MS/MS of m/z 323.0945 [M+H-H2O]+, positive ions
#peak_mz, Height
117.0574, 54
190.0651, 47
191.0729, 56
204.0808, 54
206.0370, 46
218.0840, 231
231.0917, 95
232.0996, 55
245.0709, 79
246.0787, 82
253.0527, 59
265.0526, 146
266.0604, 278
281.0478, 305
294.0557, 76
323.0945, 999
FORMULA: C19H17ClN2O2
FRAGMENTS: 281.0478 C16H10ClN2O+, 265.0526 C16H10ClN2+, 246.0787 C16H10N2O+, 231.0917 C16H11N2+, 218.0840 C15H10N2+
GROUPS: lactam, alcohol, benzene ring, indole, aryl chloride
SMILES: CCCN1C(=O)C(O)(c2c[nH]c3ccccc23)c2cc(Cl)ccc21
INSTRUMENT: Orbitrap ID-X, MSn scans merged into one pseudo-MS2
COLLISION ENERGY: NCE 20/40/45/60 merged
